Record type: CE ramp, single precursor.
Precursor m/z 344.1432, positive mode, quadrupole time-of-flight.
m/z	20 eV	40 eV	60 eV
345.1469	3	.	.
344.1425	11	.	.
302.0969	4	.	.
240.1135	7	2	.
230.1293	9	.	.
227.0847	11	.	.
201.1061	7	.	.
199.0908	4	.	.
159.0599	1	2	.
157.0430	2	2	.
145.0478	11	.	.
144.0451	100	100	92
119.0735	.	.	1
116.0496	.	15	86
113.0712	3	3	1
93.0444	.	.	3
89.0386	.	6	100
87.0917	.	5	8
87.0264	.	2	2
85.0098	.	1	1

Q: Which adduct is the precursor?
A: [M+H]+
Q: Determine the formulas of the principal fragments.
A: 227.0847 C10H15N2O2S+; 144.0451 C9H6NO+; 116.0496 C8H6N+
Q: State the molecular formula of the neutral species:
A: C18H21N3O2S
Q: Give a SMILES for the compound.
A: C=CCSCC(=O)N1CCN(C(=O)c2cc3ccccc3[nH]2)CC1
